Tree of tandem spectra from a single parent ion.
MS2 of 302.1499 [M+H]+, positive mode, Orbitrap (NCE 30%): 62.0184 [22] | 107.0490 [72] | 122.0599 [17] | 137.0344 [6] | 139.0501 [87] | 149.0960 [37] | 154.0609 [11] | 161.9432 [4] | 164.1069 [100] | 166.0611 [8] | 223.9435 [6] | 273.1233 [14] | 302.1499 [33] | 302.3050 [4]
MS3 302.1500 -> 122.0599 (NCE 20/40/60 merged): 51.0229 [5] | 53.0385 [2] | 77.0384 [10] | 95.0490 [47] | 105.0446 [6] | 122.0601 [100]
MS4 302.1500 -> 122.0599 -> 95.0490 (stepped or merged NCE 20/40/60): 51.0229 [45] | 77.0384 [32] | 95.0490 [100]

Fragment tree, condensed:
C16H20N3O3+ -(C9H12N2O2)-> C7H8NO+ -(CHN)-> C6H7O+
Neutral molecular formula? C16H19N3O3. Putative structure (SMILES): CCCOc1ccc(CNC(=O)c2cnc(OC)nc2)cc1. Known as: 2-METHOXY-N-[(4-PROPOXYPHENYL)METHYL]PYRIMIDINE-5-CARBOXAMIDE.
